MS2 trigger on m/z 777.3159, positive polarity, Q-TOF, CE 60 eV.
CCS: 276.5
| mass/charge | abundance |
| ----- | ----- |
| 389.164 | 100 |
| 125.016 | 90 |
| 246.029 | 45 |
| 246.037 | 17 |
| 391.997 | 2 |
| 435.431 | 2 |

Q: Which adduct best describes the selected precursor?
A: [2M+H]+
Q: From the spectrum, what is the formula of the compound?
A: C21H25ClN2O3
Q: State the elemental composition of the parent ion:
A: C42H51Cl2N4O6+
Q: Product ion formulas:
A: 125.016 C7H6Cl+
Q: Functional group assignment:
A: amide, benzene ring, pyridine, aryl chloride
Q: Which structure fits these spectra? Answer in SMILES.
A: CCN(CC1CCOCC1)C(=O)c1ccc(=O)n(Cc2ccccc2Cl)c1
Q: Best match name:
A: 1-[(2-chlorophenyl)methyl]-N-ethyl-N-[(oxan-4-yl)methyl]-6-oxo-1,6-dihydropyridine-3-carboxamide
